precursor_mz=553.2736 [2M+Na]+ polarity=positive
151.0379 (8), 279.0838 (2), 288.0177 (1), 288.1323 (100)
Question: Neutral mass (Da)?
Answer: 265.1426
Question: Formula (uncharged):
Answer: C13H19N3O3
Question: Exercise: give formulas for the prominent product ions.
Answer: 288.1323 C13H19N3NaO3+
Question: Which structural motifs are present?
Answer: amide
Question: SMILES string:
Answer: C1CC1C(=O)NC1(c2nc(CC)no2)CCOCC1
Question: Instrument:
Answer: Bruker timsTOF Pro 2
Question: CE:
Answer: 40 eV
Question: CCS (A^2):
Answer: 228.9
